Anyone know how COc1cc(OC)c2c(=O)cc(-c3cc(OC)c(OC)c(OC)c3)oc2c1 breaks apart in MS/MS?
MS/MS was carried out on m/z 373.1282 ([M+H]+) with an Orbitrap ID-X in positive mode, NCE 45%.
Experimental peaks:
dominant: m/z 312.0988 [C18H16O5+] / 343.0805 [C18H15O7+] / 357.0959 [C19H17O7+] / 373.1275 [C20H21O7+]
intermediate: m/z 283.0963 [C17H15O4+] / 284.1042 [C17H16O4+] / 339.0857 [C19H15O6+] / 358.1037 [C19H18O7+]
